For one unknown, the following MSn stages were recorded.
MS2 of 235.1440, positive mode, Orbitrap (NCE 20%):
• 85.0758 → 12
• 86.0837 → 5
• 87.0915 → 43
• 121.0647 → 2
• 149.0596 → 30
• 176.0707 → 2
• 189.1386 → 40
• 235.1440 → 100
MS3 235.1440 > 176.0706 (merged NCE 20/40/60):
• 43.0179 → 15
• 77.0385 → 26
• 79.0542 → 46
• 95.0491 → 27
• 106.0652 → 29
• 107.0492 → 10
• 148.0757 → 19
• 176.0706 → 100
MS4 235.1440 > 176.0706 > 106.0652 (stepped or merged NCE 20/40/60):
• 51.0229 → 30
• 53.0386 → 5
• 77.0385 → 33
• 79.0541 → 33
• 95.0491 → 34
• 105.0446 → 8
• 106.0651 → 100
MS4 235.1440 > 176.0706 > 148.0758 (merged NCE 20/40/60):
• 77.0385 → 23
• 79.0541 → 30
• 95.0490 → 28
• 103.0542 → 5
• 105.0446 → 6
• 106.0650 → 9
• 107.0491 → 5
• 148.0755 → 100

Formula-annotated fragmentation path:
C13H19N2O2+ -(C3H9N)-> C10H10NO2+ -(C3H2O2)-> C7H8N+
C13H19N2O2+ -(C3H9N)-> C10H10NO2+ -(CO)-> C9H10NO+
Which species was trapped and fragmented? [M+H]+. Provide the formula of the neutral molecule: C13H18N2O2. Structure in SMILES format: Cc1cccc(C(C(=O)O)N2CCNCC2)c1. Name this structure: 2-(Piperazin-1-yl)-2-(m-tolyl)acetic acid.
